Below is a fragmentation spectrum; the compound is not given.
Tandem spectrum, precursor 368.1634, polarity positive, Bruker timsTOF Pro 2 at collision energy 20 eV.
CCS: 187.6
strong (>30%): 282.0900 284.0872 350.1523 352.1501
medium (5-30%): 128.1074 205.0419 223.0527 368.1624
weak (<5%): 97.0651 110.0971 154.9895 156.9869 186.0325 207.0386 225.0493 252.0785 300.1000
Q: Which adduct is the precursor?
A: [M+H]+
Q: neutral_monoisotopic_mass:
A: 367.1550
Q: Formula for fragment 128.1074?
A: C7H14NO+
Q: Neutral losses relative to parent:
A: H2O (water) to 350.1523
Q: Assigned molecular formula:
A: C19H26ClNO4
Q: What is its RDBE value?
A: 7
Q: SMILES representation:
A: C1CCC(Oc2ccc(Cl)cc2C(=O)N(C)CC2(O)CCOCC2)C1
